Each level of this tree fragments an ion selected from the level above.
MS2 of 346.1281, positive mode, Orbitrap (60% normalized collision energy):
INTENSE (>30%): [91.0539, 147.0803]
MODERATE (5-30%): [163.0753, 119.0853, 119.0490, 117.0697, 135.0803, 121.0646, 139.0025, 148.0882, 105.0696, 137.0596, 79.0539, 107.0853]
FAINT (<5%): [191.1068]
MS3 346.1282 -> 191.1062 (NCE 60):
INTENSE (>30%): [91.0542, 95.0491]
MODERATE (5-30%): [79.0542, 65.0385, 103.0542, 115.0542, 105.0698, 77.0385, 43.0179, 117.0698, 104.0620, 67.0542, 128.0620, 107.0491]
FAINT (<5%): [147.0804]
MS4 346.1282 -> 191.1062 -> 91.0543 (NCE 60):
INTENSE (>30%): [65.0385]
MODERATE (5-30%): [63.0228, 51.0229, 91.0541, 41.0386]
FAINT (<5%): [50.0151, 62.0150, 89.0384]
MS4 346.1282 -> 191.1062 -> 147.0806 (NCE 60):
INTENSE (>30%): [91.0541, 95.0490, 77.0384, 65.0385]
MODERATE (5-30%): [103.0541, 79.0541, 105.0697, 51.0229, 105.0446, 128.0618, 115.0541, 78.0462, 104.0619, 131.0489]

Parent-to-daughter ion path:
C18H20NO6+ -(C6H5NO4)-> C12H15O2+ -(C5H8O2)-> C7H7+
C18H20NO6+ -(C6H5NO4)-> C12H15O2+ -(C2H4O)-> C10H11O+
ADDUCT: [M+H]+
FORMULA: C18H19NO6
NAME: 5-{[(5-ethoxy-2-methyl-2,3-dihydro-1-benzofuran-6-yl)methyl]carbamoyl}furan-2-carboxylic acid
SMILES: CCOc1cc2c(cc1CNC(=O)c1ccc(C(=O)O)o1)OC(C)C2
